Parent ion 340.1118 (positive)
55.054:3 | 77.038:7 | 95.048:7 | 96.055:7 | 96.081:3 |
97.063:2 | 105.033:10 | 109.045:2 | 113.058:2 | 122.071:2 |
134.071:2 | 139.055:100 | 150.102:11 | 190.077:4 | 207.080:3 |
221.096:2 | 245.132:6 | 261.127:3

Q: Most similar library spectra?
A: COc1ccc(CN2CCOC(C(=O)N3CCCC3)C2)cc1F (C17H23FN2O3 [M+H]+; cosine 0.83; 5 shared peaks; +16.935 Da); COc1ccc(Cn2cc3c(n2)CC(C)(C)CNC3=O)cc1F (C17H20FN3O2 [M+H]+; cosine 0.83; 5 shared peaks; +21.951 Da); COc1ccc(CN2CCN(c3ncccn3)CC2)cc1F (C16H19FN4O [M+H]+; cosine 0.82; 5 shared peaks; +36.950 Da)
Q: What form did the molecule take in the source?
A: [M+H]+
Q: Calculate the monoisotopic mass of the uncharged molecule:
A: 339.1053
Q: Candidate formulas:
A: C12H16F3N3O5 (+0.9 ppm), C10H13N9O5 (+1.6 ppm), C8H21ClF2N5O3P (+2.0 ppm), C15H18FN3O3S (-2.3 ppm), C13H17F4N3OS (+4.9 ppm); 39 CHNOPSFCl formulas within 5 ppm
Q: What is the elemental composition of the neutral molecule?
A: C15H18FN3O3S
Q: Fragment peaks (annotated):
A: 139.055 C8H8FO+; 105.033 C7H5O+; 96.055 C4H6N3+
Q: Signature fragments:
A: 109.045 = fluorobenzyl, 77.038 = phenyl
Q: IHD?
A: 8
Q: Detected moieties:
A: sulfone, methoxy, benzene ring, aryl fluoride
Q: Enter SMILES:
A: COc1ccc(CS(=O)(=O)c2nnc3n2CCCCC3)cc1F
Q: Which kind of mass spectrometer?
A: Orbitrap ID-X
Q: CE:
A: NCE 60%
